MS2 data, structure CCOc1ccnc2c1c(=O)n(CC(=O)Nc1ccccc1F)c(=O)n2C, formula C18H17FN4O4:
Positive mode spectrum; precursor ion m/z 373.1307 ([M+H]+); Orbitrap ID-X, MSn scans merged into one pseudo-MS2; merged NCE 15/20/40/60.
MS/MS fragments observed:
m/z 262.082 I 63, m/z 252.098 I 14, m/z 234.087 I 100, m/z 222.087 I 29, m/z 206.056 I 37, m/z 194.056 I 32, m/z 177.029 I 18, m/z 163.050 I 7, m/z 151.050 I 16, m/z 124.039 I 10, m/z 96.008 I 81, m/z 82.029 I 17
